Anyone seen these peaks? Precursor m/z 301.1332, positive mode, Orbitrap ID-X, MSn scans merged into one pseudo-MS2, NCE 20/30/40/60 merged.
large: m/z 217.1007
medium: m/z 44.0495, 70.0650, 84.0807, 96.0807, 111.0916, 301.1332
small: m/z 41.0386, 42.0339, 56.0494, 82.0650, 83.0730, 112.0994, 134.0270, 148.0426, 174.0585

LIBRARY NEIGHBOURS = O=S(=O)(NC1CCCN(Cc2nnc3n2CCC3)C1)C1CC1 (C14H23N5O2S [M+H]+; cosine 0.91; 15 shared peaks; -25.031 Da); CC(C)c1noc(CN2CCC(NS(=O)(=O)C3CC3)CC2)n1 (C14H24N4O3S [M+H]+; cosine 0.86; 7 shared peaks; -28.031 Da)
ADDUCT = [M+H]+
CANDIDATE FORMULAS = C12H26ClO4P (+0.7 ppm), C12H20N4O3S (+1.0 ppm), C11H22ClFN2O4 (+2.4 ppm); 19 CHNOPSFCl formulas within 5 ppm
FORMULA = C12H20N4O3S
DIAGNOSTIC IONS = 84.0807 = tetrahydropyridinium (piperidine type)
SMILES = Cc1nnc(CN2CCCC(NS(=O)(=O)C3CC3)C2)o1
